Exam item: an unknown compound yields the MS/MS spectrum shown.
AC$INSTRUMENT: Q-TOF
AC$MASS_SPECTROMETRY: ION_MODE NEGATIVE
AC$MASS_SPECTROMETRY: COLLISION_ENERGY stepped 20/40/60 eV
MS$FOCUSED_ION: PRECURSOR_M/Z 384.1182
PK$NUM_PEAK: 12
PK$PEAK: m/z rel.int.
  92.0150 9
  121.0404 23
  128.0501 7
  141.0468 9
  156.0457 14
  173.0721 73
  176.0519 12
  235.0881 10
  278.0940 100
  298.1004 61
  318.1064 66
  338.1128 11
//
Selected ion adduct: [M+HCOO]-. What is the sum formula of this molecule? C16H16F3N3O2. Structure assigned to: (3S,4S)-1-[3-(4-cyanophenyl)propanoyl]-4-(trifluoromethyl)pyrrolidine-3-carboxamide. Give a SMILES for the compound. C(=O)(CCc1ccc(C#N)cc1)N1CC(C(N)=O)C(C(F)(F)F)C1.
